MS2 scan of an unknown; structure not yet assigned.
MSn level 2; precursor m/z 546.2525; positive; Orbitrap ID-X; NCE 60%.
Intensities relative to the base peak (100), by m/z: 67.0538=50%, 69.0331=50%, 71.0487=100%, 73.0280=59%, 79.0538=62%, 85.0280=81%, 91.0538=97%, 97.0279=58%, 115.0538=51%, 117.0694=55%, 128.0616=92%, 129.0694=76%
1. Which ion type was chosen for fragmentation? [M+NH4]+
2. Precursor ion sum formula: C25H40NO12+
3. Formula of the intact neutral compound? C25H36O12
4. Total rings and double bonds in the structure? 8
5. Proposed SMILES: OCC=CC#CC#CC=CCCC(CCO)OC1OC(CO)C(O)C(O)C1OC1OCC(O)C(O)C1O
6. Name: Coreoside b
